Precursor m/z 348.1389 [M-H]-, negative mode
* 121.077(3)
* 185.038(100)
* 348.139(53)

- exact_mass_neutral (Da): 349.1460
- Molecular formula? C17H23N3O3S
- Structure, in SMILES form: C(C)(C)(C)c1cccc(NS(=O)(=O)c2cnn(C3CCC3)c2)c1O
- State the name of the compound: N-(3-tert-butyl-2-hydroxyphenyl)-1-cyclobutyl-1H-pyrazole-4-sulfonamide
- MS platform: Bruker timsTOF Pro 2
- Energy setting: 20 eV
- Collision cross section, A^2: 184.1
